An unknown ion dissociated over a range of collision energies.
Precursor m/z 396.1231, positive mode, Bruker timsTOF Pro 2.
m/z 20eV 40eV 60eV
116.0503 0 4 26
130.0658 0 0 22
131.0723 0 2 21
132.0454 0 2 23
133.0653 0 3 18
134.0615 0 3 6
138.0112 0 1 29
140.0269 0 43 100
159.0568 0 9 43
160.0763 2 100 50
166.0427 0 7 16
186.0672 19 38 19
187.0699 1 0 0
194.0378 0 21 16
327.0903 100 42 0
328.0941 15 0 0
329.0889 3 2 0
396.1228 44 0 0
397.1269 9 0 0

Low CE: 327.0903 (C18H16ClN2O2+) most intense. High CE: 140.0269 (C7H7ClN+) most intense.
Adduct: [M+H]+
Fragments: 327.0903 C18H16ClN2O2+, 194.0378 C10H9ClNO+, 166.0427 C9H9ClN+, 160.0763 C10H10NO+, 140.0269 C7H7ClN+, 138.0112 C7H5ClN+, 132.0454 C8H6NO+, 131.0723 C9H9N+
Formula: C20H18ClN5O2
Smiles: O=C(NC1CCN(c2cccc(Cl)c2)C1=O)c1ccccc1Cn1cncn1
Name: N-[1-(3-chlorophenyl)-2-oxopyrrolidin-3-yl]-2-[(1H-1,2,4-triazol-1-yl)methyl]benzamide
